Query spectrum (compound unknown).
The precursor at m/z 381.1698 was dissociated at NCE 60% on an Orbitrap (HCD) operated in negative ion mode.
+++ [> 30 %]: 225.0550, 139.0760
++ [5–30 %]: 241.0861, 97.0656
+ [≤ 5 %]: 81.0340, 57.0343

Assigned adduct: [M-H]-. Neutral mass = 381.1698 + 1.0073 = 382.1771 Da.
Accurate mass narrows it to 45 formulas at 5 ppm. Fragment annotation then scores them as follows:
C13H24F2N6O5 -1.4 ppm, 100%
C21H28F2O2S -1.9 ppm, 100%
C23H26O5 -2.5 ppm, 100%
C19H22N6O3 +4.5 ppm, 100%
Tie-break: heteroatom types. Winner C23H26O5 (-2.5 ppm, RDBE 11); runner-up C19H22N6O3 needs more element kinds.
Main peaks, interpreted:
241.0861 C15H13O3-, loss of C8H12O2
225.0550 C14H9O3-, loss of C9H16O2
139.0760 C8H11O2-, loss of C15H14O3
97.0656 C6H9O-, loss of C17H16O4
81.0340 C5H5O-, loss of C18H20O4
57.0343 C3H5O-, loss of C20H20O4
It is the C23H26O5 compound drawn as CC1(C)CC(=O)C2=C(C1)OC1=C(C(=O)CC(C)(C)C1)C2c1ccc(O)cc1O.
